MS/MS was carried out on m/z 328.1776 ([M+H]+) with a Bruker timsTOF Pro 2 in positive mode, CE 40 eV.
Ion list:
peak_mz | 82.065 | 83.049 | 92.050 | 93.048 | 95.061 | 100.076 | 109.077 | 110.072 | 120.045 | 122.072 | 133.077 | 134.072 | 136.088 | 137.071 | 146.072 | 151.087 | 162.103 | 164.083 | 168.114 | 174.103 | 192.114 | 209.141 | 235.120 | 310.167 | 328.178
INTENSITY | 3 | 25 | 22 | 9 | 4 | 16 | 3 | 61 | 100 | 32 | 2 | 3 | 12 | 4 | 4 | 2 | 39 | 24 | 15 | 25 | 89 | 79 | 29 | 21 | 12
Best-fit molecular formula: C17H21N5O2. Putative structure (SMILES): Cc1nccc(NC2COCCC2NC(=O)Cc2cccnc2)n1.
